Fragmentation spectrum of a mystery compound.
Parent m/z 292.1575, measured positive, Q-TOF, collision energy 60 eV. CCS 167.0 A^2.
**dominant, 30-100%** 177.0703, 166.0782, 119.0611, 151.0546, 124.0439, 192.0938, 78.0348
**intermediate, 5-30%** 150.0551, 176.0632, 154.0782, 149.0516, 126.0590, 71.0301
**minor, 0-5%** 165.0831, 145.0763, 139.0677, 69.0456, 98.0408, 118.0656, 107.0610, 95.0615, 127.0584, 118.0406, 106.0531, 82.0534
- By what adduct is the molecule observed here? [M+H]+
- Exact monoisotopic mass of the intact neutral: 291.1495
- Identify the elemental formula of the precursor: C14H19FN5O+
- For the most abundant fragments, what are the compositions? 192.0938 C10H11FN3+; 166.0782 C8H9FN3+; 124.0439 C6H5FN2+
- Composition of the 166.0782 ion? C8H9FN3+
- Name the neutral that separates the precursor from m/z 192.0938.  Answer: C4H8N2O
- So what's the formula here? C14H18FN5O
- From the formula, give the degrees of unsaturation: 8
- Groups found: methoxy; aniline nitrogen; pyrrolidine; imidazole; pyrimidine; aryl fluoride
- Compound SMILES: CCc1ncnc(N2CC(OC)CC2c2ncc[nH]2)c1F
